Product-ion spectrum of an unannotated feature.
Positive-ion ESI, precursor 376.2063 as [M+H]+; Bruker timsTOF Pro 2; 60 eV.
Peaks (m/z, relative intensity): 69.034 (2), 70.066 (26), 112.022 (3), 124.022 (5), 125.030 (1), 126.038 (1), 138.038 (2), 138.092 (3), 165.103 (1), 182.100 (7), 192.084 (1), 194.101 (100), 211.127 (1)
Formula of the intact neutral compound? C20H29N3O2S. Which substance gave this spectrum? N-[2-(4-cyclohexyl-1,3-thiazol-2-yl)ethyl]-1-cyclopropanecarbonylpyrrolidine-2-carboxamide. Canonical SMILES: O=C(NCCc1nc(C2CCCCC2)cs1)C1CCCN1C(=O)C1CC1.
